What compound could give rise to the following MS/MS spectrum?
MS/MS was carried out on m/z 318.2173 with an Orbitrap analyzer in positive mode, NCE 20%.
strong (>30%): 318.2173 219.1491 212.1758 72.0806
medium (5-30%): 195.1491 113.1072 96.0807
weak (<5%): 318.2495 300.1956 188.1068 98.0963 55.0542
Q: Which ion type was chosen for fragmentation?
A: [M+H]+
Q: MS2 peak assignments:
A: 219.1491 C13H19N2O+; 212.1758 C11H22N3O+; 72.0806 C4H10N+
Q: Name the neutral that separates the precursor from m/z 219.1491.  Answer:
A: C5H9NO
Q: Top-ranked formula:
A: C18H27N3O2
Q: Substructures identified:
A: amide; primary amine; secondary amine; benzene ring; piperidine
Q: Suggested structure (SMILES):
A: CC(C)C(N)C(=O)N1CCC2(CC1)CNCc1ccccc1O2
